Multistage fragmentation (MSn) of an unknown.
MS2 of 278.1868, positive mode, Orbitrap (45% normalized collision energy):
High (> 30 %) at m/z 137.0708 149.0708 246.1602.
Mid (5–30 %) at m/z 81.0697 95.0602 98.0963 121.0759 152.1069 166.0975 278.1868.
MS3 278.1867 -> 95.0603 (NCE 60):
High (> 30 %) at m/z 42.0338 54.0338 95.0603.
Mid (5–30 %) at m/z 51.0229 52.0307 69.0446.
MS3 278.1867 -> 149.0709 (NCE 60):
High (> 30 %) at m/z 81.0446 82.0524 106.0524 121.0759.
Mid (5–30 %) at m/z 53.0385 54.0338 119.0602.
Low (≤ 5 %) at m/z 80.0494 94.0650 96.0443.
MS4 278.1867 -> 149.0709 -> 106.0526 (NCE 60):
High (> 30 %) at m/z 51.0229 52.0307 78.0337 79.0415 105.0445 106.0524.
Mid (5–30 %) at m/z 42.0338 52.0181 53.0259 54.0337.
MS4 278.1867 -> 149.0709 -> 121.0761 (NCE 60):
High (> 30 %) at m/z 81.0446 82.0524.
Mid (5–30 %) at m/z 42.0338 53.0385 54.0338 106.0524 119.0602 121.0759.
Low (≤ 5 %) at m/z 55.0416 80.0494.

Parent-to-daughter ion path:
C15H24N3O2+ -(C10H17NO2)-> C5H7N2+
C15H24N3O2+ -(C7H15NO)-> C8H9N2O+ -(C2H3O)-> C6H6N2+
C15H24N3O2+ -(C7H15NO)-> C8H9N2O+ -(CO)-> C7H9N2+
adduct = [M+H]+
formula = C15H23N3O2
smiles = COC1(CNC(=O)C2CCc3nccn3C2)CCCC1
